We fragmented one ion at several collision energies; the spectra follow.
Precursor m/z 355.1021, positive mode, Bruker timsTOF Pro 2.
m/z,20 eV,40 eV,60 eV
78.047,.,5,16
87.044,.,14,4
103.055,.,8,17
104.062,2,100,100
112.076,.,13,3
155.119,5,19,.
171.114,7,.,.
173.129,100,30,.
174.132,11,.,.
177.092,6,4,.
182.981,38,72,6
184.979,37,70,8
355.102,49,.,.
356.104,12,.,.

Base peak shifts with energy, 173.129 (C8H17N2O2+) first, then 104.062 (C8H8+) at the top of the ramp.
Precursor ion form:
[M+H]+
Which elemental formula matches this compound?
C16H23BrN2O2
Proposed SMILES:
CC(c1ccc(Br)cc1)N1CCN(CCCC(=O)O)CC1
